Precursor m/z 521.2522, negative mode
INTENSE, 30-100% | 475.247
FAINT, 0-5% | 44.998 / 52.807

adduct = [M+HCOO]-
formula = C26H32N6O3
fragments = 475.247 C26H31N6O3-
smiles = NC(=O)C1CCCN(c2ccc(C(=O)Nc3ccc(N4CCN(C(=O)C5CC5)CC4)nc3)cc2)C1
instrument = Orbitrap ID-X
collision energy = NCE 20
